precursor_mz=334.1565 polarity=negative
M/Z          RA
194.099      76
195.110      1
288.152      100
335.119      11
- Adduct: [M+HCOO]-
- Which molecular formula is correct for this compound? C16H20FN3O
- Identify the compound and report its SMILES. Cc1c[nH]c(CNC(=O)CC(C)Cc2cccc(F)c2)n1
- MS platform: Bruker timsTOF Pro 2
- CE: 20 eV
- Collision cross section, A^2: 181.3
